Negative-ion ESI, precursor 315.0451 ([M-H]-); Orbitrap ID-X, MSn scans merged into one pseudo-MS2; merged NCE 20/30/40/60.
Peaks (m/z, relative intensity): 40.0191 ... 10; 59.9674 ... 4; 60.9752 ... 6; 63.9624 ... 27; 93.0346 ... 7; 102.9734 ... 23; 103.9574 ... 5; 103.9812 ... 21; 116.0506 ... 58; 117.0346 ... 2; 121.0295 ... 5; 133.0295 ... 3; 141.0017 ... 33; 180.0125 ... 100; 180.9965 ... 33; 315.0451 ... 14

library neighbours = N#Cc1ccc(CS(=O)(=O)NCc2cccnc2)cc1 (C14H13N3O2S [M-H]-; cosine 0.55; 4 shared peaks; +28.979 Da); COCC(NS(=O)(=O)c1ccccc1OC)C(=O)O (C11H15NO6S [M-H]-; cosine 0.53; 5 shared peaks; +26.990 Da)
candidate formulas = C15H9F5O2 (+0.3 ppm), C11H15ClF2O6 (-0.5 ppm), C10H15F3N2O2S2 (-1.0 ppm), C15H12N2O4S (+1.9 ppm), C10H7F3N6O3 (-2.5 ppm); 42 CHNOPSFCl formulas within 5 ppm
formula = C15H12N2O4S
groups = lactam, sulfone, benzene ring
smiles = O=C1NN=C(CS(=O)(=O)c2ccccc2)Oc2ccccc21
